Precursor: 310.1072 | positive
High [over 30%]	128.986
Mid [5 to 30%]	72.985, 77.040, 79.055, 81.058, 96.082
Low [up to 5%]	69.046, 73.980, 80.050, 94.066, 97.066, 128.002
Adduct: [M+H]+
Formula: C13H16ClN5O2
Fragments: 128.986 C4H2ClN2O+, 96.082 C6H10N+, 81.058 C5H7N+, 80.050 C5H6N+, 79.055 C6H7+, 77.040 C6H5+
Smiles: O=C(NC1CC(Cn2cccn2)CC1O)c1[nH]ncc1Cl
Instrument: Bruker timsTOF Pro 2
Collision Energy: 60 eV
Ccs: 167.1
